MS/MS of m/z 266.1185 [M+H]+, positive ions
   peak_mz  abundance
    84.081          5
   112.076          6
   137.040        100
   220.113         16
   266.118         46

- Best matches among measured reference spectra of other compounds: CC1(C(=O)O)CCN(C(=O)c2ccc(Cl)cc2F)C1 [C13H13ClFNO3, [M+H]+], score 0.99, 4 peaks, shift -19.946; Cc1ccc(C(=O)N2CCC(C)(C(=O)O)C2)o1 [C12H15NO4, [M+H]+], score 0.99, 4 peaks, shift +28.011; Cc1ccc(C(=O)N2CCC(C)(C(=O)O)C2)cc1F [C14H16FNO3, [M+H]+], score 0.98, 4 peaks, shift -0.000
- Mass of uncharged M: 265.1114
- Best-fit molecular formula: C14H16FNO3
- Parent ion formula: C14H17FNO3+
- Compound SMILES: Cc1ccc(C(=O)N2CCC(C)(C(=O)O)C2)c(F)c1
- MS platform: Orbitrap ID-X
- Collision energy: 20% (normalized)
